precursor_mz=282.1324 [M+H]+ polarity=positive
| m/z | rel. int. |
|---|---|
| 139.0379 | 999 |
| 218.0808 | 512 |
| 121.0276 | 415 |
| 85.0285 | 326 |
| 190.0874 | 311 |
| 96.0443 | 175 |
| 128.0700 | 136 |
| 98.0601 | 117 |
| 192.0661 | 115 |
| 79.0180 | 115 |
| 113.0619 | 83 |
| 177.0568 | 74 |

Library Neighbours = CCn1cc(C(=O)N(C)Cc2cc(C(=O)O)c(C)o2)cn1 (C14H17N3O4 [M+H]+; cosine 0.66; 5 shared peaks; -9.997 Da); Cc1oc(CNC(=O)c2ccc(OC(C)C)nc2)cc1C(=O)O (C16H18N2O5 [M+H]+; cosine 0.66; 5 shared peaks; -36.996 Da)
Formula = C14H19NO5
Smiles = c1c(CN(C)C(=O)C2CC2OCC)oc(C)c1C(=O)O
Instrument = Bruker timsTOF Pro 2
Collision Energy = stepped 20/40/60 eV
Ccs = 166.1
